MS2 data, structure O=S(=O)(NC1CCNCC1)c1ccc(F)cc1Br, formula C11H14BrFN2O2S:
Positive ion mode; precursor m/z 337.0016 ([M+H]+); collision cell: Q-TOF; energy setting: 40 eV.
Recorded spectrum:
84.081(100); 95.061(8); 162.074(10); 179.081(8)
Ion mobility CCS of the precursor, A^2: 163.3
